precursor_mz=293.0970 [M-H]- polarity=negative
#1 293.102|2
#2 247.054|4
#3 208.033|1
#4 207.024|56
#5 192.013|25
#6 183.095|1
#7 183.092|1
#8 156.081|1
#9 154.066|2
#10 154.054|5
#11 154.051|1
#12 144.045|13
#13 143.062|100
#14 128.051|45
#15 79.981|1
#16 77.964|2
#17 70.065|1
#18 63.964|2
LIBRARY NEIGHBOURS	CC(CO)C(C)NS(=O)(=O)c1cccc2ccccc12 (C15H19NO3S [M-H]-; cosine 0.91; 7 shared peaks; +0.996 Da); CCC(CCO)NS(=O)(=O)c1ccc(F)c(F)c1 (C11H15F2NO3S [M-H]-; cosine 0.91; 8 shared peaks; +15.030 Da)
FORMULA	C14H18N2O3S
SMILES	CCC(CCO)NS(=O)(=O)c1cccc2ncccc12
INSTRUMENT	Bruker timsTOF Pro 2
COLLISION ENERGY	40 eV
CCS	162.6
